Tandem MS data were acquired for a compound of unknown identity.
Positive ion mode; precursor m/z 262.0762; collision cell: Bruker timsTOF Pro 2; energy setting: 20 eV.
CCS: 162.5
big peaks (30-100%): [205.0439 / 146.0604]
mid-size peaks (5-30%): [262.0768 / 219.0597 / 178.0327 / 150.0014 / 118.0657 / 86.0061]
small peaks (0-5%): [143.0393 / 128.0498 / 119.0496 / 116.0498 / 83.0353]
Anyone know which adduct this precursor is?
[M+H]+
Which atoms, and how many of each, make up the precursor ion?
C11H12N5OS+
Annotation, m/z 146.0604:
C9H8NO+
Neutral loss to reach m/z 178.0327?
C2H4N4
Deduce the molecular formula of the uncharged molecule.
C11H11N5OS
What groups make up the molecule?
nitrile; thioether; benzene ring
Which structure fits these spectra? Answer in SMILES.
Cn1nnnc1SCCOc1ccc(C#N)cc1
